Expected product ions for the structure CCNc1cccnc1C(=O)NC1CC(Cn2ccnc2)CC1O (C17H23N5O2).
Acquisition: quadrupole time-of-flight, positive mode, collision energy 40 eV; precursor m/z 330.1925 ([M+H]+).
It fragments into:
(262.1551, 26) C14H20N3O2+; (182.1303, 23) C9H16N3O+; (166.0976, 23) C8H12N3O+; (149.0717, 999) C8H9N2O+; (148.0878, 452) C8H10N3+; (131.0610, 864) C8H7N2+; (121.0767, 461) C7H9N2+; (114.0922, 31) C6H12NO+; (104.0501, 29) C7H6N+; (97.0653, 49) C6H9O+; (96.0815, 76) C6H10N+; (94.0657, 51) C6H8N+; (93.0464, 23) C5H5N2+; (79.0545, 60) C6H7+; (77.0390, 27) C6H5+; (69.0450, 74) C3H5N2+
